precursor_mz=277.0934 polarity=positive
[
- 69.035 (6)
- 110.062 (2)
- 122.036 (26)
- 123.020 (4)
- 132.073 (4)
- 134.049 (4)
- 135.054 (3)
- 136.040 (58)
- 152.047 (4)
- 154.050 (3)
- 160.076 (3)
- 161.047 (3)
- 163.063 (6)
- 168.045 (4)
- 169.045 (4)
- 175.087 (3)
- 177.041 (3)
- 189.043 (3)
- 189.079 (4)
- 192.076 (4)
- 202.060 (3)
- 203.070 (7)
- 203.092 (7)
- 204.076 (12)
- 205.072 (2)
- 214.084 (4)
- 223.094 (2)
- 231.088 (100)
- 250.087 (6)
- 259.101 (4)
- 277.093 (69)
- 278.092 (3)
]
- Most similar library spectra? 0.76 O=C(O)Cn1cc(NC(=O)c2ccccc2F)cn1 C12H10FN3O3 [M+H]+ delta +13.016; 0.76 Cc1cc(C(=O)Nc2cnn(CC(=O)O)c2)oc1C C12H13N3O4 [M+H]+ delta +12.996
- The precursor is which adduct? [M+H]+
- State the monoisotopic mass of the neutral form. 276.0859
- Formula: C12H12N4O4
- Assign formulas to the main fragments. 231.088 C11H11N4O2+; 189.079 C9H9N4O+; 163.063 C7H7N4O+; 152.047 C6H6N3O2+; 136.040 C7H6NO2+; 134.049 C7H6N2O+; 123.020 C5H3N2O2+; 122.036 C5H4N3O+
- Name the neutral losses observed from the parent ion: CH2O2 (formic acid (or H2O + CO)) to 231.088
- Annotation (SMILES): O=C(O)Cn1cc(NC(=O)c2cc(C3CC3)on2)cn1
- Instrument: Bruker timsTOF Pro 2
- Which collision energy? 20/40/60 eV combined
- Collision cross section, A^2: 169.7
